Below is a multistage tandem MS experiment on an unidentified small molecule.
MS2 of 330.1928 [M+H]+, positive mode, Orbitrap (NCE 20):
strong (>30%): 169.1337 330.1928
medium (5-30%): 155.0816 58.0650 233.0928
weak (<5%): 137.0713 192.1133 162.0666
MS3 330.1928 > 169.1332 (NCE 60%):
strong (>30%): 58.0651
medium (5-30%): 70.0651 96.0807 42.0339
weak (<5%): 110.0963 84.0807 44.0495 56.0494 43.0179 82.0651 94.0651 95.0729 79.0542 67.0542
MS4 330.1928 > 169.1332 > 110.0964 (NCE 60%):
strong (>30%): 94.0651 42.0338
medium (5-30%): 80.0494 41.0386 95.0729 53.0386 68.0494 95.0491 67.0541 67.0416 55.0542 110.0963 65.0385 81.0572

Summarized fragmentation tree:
C17H24N5O2+ -(C8H7N3O)-> C9H17N2O+ -(C2H5NO)-> C7H12N+
FORMULA: C17H23N5O2
SMILES: CC(=O)NCC1CCCN(Cc2noc(-c3cncc(C)c3)n2)C1
